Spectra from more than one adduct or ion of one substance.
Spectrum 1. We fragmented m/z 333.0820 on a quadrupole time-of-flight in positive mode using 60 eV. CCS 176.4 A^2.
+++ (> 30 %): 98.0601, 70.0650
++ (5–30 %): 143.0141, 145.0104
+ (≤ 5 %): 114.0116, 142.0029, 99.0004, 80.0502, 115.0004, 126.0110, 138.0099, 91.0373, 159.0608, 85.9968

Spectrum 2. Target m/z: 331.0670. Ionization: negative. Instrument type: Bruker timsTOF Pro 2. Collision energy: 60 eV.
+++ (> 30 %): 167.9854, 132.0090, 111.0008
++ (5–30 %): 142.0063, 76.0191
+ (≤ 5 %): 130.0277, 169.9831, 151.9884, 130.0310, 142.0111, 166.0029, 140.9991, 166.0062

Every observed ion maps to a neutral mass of 332.0747 from 333.0820 as [M+H]+; 332.0743 from 331.0670 as [M-H]-.
{"formula": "C14H15ClF2N2O3", "fragments": "from the [M+H]+ precursor, 98.0601 C5H8NO+; 70.0650 C4H8N+", "smiles": "C1CCC(=O)NC1C(=O)Nc1ccc(Cl)cc1OCC(F)F", "name": "(2R)-N-[4-chloro-2-(2,2-difluoroethoxy)phenyl]-6-oxopiperidine-2-carboxamide"}
